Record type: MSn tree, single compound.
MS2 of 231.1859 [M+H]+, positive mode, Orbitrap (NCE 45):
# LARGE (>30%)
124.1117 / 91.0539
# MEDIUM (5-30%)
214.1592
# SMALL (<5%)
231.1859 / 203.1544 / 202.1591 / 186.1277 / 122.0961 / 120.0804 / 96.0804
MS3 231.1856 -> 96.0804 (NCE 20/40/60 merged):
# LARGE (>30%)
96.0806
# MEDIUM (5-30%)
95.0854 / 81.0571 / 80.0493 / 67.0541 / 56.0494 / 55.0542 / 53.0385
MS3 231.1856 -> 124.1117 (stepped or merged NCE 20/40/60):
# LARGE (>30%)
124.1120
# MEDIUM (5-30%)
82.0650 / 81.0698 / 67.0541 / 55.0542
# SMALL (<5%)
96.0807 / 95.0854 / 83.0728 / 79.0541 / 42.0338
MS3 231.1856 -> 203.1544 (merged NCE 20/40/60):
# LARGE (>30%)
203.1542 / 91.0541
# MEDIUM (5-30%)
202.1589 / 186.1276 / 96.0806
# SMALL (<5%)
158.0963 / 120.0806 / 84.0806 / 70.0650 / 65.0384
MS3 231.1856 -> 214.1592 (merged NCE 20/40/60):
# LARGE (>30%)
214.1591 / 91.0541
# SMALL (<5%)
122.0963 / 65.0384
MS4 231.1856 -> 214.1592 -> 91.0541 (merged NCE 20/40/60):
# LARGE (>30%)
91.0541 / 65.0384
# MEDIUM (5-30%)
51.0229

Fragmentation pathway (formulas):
C15H23N2+ -(C9H13N)-> C6H10N+
C15H23N2+ -(C7H9N)-> C8H14N+
C15H23N2+ -(C2H4)-> C13H19N2+
C15H23N2+ -(H3N)-> C15H20N+ -(C8H13N)-> C7H7+
1. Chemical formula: C15H22N2
2. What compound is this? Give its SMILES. c1ccc(CN2CCCCC23CCNC3)cc1
